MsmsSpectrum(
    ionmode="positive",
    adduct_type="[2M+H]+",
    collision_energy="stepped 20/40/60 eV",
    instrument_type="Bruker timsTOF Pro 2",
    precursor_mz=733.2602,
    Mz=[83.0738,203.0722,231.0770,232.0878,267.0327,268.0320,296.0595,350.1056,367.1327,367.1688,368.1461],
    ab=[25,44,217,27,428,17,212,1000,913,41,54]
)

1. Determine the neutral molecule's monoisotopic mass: 366.1249
2. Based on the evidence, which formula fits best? C17H22N2O5S
3. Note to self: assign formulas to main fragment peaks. 350.1056 C17H20NO5S+, 296.0595 C13H14NO5S+, 267.0327 C12H11O5S+
4. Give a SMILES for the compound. Cc1c(C(=O)OCC)oc2ccc(S(=O)(=O)N3CCCC(N)C3)cc12
